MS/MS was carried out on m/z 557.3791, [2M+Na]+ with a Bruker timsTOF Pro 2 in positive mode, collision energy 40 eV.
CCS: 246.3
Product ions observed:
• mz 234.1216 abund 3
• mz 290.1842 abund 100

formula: C14H25N3O2
fragments: 290.1842 C14H25N3NaO2+
rdbe: 4
groups: amide; alcohol; pyrazole
smiles: CCC(C)(CO)NC(=O)c1cnn(C(C)(C)C)c1C
